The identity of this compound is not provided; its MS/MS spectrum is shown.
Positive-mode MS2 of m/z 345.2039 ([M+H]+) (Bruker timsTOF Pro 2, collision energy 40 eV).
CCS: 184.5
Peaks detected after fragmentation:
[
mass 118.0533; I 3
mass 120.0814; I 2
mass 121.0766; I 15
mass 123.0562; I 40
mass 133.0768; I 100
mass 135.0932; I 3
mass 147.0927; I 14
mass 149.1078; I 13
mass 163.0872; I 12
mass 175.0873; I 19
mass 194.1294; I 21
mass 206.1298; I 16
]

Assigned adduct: [M+H]+. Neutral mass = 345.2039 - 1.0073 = 344.1966 Da.
Mass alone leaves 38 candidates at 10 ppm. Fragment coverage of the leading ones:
C17H24N6O2 +1.6 ppm, 100%
C14H25FN6O3 -1.7 ppm, 93%
C15H29N4O3P -3.2 ppm, 93%
C12H25ClN10 +4.1 ppm, 100%
C14H28N6O2S -8.2 ppm, 93%
C17H24N6O2 or C12H25ClN10? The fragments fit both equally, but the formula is C17H24N6O2 (+1.6 ppm, RDBE 9).
Fragments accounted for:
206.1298 C11H16N3O+, loss of C6H9N3O
194.1294 C10H16N3O+, loss of C7H9N3O
175.0873 C10H11N2O+, loss of C7H14N4O
133.0768 C8H9N2+, loss of C9H16N4O2
123.0562 C6H7N2O+, loss of C11H18N4O
Cleavage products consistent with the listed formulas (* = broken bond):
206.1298 *CC1CCC(=O)N(C)C1c1cnn(C)c1
194.1294 *C1CCC(=O)N(C)C1c1cnn(C)c1
123.0562 *C(=O)c1cc(C)n(C)n1
Match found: C17H24N6O2 / Cc1cc(C(=O)NCC2CCC(=O)N(C)C2c2cnn(C)c2)nn1C
